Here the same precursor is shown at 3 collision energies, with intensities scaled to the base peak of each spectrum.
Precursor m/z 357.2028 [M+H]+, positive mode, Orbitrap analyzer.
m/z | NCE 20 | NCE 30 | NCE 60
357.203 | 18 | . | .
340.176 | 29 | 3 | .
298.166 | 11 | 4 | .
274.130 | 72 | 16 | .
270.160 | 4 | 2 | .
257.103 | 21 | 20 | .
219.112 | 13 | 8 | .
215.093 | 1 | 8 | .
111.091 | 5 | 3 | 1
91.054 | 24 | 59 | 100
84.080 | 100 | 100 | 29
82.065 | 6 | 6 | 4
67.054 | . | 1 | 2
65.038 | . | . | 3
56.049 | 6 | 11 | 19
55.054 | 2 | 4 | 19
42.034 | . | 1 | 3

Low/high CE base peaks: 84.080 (C5H10N+) / 91.054 (C7H7+).
{"formula": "C18H24N6O2", "smiles": "NC(=O)CCN(Cc1ccccc1)C(=O)c1cn(C2CCNCC2)nn1", "name": "3-{N-benzyl-1-[1-(piperidin-4-yl)-1H-1,2,3-triazol-4-yl]formamido}propanamide"}
